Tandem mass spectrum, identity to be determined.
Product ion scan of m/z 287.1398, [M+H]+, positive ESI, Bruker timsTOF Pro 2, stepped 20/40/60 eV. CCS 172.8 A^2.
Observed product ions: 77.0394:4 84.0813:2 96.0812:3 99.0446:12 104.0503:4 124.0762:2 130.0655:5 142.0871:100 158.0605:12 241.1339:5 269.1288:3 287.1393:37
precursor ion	C16H19N2O3+
fragments	241.1339 C15H17N2O+; 158.0605 C10H8NO+; 142.0871 C7H12NO2+; 130.0655 C9H8N+; 104.0503 C7H6N+; 99.0446 C5H7O2+; 96.0812 C6H10N+; 77.0394 C6H5+
formula	C16H18N2O3
smiles	O=C(O)C1CCCN(Cc2cc(-c3ccccc3)no2)C1
name	1-[(3-phenyl-1,2-oxazol-5-yl)methyl]piperidine-3-carboxylic acid
